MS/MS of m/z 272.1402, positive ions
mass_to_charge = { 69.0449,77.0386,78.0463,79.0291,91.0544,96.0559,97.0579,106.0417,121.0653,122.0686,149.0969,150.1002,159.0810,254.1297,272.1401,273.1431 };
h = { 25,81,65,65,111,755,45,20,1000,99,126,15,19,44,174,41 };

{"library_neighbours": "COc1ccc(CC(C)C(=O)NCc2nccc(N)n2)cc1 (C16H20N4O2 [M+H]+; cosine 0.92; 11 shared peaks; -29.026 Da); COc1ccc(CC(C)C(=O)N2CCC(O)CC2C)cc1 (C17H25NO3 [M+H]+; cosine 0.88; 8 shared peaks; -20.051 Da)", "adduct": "[M+H]+", "formula": "C15H17N3O2", "smiles": "COc1ccc(CC(C)C(=O)Nc2cnccn2)cc1", "instrument": "Bruker timsTOF Pro 2", "collision_energy": "20/40/60 eV combined", "ccs": "157.7"}
